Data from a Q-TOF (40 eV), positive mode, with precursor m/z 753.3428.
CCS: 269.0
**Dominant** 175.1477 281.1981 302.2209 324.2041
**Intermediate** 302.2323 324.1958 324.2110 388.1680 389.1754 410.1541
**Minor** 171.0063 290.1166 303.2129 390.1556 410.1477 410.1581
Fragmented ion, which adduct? [2M+Na]+
What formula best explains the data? C18H27N3O3S
SMILES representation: CCCn1c(O)nnc1S(=O)(=O)Cc1c(C)cc(C(C)(C)C)cc1C
